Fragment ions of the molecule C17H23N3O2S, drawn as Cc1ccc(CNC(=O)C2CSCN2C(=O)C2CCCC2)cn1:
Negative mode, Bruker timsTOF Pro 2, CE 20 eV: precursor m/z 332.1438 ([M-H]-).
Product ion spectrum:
{"ms2": [[138.093, 0.16], [156.048, 0.08], [190.099, 0.20], [207.060, 1.00], [217.134, 0.40], [236.086, 0.33], [286.156, 0.21], [332.144, 0.45]]}
